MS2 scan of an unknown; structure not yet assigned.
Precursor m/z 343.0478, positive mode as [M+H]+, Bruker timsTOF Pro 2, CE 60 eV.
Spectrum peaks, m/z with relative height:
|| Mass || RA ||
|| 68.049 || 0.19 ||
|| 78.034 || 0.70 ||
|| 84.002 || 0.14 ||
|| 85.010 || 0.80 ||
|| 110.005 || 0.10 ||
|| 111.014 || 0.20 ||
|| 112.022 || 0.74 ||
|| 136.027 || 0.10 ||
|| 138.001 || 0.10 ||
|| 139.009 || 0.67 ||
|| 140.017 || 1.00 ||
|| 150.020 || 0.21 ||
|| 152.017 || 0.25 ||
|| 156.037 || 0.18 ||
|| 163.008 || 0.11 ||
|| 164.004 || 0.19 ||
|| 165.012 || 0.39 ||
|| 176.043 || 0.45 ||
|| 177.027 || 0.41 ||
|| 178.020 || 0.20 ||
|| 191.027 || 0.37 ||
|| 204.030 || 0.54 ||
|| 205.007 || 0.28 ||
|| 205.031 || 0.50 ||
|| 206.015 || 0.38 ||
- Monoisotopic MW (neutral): 342.0398
- Identify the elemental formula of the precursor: C13H10F3N4O2S+
- Write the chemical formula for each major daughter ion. 177.027 C6H4F3N2O+
- Elemental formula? C13H9F3N4O2S
- Name: 6-methyl-2-[5-(2,2,2-trifluoroethoxy)pyrazin-2-yl]-3H,4H-thieno[2,3-d]pyrimidin-4-one
- Predicted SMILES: O=c1[nH]c(-c2cnc(OCC(F)(F)F)cn2)nc2sc(C)cc12
